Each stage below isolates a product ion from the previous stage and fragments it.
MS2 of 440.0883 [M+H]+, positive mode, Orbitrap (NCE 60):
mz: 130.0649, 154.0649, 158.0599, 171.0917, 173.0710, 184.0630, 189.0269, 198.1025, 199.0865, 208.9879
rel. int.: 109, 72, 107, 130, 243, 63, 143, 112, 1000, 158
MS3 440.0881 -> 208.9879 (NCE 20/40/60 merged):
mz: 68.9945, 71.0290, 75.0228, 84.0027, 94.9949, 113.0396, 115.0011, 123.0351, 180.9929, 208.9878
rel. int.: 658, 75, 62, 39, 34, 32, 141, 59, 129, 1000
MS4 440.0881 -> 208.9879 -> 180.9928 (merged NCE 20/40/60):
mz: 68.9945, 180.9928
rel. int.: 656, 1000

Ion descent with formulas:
C19H17F3N3O4S+ -(C12H13N3O2)-> C7H4F3O2S+ -(CO)-> C6H4F3OS+
{"formula": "C19H16F3N3O4S", "smiles": "O=c1ccc(-c2ccccc2)nn1CCNS(=O)(=O)c1ccc(OC(F)(F)F)cc1"}
